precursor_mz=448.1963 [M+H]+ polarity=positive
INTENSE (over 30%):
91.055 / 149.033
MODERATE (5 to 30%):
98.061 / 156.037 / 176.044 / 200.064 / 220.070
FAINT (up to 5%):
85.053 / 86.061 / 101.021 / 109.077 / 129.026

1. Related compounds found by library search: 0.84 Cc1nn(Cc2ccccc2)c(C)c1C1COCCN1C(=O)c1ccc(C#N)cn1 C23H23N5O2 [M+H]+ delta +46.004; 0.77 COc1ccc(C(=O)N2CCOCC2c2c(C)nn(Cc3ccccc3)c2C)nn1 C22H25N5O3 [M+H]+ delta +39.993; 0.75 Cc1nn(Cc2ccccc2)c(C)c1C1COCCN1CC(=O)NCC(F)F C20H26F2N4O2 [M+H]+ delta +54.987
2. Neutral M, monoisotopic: 447.1882
3. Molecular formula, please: C22H24F3N5O2
4. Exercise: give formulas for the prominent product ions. 176.044 C6H5F3N3+, 149.033 C5H4F3N2+, 98.061 C5H8NO+
5. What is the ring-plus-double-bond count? 12
6. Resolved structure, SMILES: Cc1nn(Cc2ccccc2)c(C)c1C1COCCN1C(=O)Cn1ccc(C(F)(F)F)n1
7. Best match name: 1-[3-(1-benzyl-3,5-dimethyl-1H-pyrazol-4-yl)morpholin-4-yl]-2-[3-(trifluoromethyl)-1H-pyrazol-1-yl]ethan-1-one
8. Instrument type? Bruker timsTOF Pro 2
9. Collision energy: 60 eV
10. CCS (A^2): 193.4
